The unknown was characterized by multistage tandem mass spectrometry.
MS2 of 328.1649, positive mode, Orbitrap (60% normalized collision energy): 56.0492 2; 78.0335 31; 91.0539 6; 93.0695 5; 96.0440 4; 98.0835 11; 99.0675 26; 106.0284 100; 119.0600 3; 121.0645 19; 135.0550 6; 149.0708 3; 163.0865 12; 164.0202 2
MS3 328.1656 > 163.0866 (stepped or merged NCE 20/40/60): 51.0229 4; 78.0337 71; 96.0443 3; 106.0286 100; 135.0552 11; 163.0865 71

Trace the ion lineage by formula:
C18H22N3O3+ -(C9H11NO2)-> C9H11N2O+
1. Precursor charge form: [M+H]+
2. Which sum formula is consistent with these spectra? C18H21N3O3
3. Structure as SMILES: Cc1ccc(OCC(=O)NCCCNC(=O)c2cccnc2)cc1
4. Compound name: N-[3-(2-p-Tolyloxy-acetylamino)-propyl]-nicotinamide
